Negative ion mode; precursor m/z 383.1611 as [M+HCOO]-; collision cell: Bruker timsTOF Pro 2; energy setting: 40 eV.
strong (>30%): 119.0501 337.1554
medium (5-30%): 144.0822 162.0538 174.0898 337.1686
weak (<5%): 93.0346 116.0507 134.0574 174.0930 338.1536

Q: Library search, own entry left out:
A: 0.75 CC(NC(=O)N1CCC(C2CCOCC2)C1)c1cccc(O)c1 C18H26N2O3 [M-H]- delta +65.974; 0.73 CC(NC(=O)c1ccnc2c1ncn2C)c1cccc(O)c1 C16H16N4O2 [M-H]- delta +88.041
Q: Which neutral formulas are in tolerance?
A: C20H22N2O3 (-0.4 ppm), C11H27N6O2PS (-7.3 ppm), C12H23FN4O6 (+8.1 ppm); 44 CHNOPSFCl formulas within 10 ppm
Q: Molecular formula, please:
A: C20H22N2O3
Q: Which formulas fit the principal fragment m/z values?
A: 337.1554 C20H21N2O3-, 144.0822 C10H10N-, 119.0501 C8H7O-, 93.0346 C6H5O-
Q: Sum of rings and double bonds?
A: 11
Q: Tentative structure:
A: N1(C(=O)NC(C)c2cccc(O)c2)CCC2(C1)OCc1ccccc12
